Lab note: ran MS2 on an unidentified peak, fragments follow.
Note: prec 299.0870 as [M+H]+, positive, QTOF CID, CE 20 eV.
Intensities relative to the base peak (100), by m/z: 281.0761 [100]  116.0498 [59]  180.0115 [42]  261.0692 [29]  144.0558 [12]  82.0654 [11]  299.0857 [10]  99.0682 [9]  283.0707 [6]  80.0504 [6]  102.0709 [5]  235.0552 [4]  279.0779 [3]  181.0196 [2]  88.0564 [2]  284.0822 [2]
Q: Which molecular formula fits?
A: C13H15FN2O3S
Q: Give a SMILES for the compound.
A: Cc1ccc(C#N)cc1S(=O)(=O)N1CC(F)CC1CO
